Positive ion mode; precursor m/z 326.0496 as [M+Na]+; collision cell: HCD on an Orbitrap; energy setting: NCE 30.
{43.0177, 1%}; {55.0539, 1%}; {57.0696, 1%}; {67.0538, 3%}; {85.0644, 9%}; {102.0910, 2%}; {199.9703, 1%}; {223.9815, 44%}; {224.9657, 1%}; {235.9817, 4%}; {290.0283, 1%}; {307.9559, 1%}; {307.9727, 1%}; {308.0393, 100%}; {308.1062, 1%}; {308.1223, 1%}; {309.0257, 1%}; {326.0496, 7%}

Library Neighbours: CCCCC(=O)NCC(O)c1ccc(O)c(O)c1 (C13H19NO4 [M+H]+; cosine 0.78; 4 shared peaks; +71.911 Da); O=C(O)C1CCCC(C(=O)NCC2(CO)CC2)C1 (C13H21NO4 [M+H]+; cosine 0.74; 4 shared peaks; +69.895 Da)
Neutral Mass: 303.0612
Formula: C13H13N5S2
Rdbe: 10
Smiles: C1C(n2nccn2)CN1c1nc2c(SC)cccc2s1
